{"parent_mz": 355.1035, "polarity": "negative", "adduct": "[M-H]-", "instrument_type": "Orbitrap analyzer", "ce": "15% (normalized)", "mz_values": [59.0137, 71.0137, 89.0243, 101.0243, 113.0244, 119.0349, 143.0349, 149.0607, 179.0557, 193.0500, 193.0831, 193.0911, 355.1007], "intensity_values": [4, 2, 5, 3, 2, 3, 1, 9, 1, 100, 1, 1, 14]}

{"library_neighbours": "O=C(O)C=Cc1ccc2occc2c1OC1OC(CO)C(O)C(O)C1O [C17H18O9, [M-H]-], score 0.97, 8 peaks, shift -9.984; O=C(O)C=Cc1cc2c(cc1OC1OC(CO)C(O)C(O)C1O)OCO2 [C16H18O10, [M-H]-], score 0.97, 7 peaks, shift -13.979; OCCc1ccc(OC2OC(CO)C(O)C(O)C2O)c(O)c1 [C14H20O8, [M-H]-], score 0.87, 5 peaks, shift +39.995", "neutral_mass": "356.1107", "candidate_formulas": "C16H20O9 (+0.1 ppm), C10H18F6N4OS (+0.6 ppm), C11H21ClN4O7 (+2.5 ppm), C13H17F5N4S (+3.8 ppm), C16H22FN2O2PS (-4.5 ppm); 54 CHNOPSFCl formulas within 5 ppm", "formula": "C16H20O9", "fragments": "193.0500 C10H9O4-, 149.0607 C9H9O2-, 119.0349 C4H7O4-, 89.0243 C3H5O3-, 59.0137 C2H3O2-", "smiles": "COc1ccc(C=CC(=O)O)c(OC2OC(CO)C(O)C(O)C2O)c1"}
